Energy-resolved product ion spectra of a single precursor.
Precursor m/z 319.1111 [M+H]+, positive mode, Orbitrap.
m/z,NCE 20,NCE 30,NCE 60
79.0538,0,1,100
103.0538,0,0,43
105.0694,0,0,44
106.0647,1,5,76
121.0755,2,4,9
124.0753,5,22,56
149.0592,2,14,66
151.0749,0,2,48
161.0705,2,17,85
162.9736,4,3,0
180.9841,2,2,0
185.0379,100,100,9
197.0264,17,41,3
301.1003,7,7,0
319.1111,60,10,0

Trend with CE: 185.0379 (C7H9N2O2S+) dominant early, 79.0538 (C6H7+) dominant late.
{"fragments": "197.0264 C9H9O3S+, 185.0379 C7H9N2O2S+, 106.0647 C7H8N+, 105.0694 C8H9+, 103.0538 C8H7+, 79.0538 C6H7+", "formula": "C16H18N2O3S", "smiles": "Cc1cccnc1CNS(=O)(=O)c1ccc2c(c1)CC(C)O2"}
